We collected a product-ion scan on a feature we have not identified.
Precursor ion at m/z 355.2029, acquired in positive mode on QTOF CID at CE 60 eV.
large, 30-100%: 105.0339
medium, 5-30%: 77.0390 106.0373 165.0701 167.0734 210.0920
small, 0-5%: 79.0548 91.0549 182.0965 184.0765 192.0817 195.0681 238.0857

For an [M+H]+ ion, the uncharged species has mass 355.2029 - 1.0073 = 354.1956 Da.
Got 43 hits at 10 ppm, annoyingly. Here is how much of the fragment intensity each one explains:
C21H26N2O3 +3.6 ppm, 100%
C15H27N6O2P +6.5 ppm, 88%
C14H23FN8O2 +8.0 ppm, 88%
C21H26N2O3 was retained as the molecular formula: +3.6 ppm, RDBE 10, best fragment agreement.
Key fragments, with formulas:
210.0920 C14H12NO+, loss of C7H15NO2
195.0681 C13H9NO+, loss of C8H18NO2
167.0734 C12H9N+, loss of C9H18NO3
105.0339 C7H5O+, loss of C14H22N2O2; benzoyl
77.0390 C6H5+, loss of C15H22N2O3; phenyl
Record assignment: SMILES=CCN(CC(C)(C)O)C(=O)c1ccc(C)c(NC(=O)c2ccccc2)c1; formula=C21H26N2O3
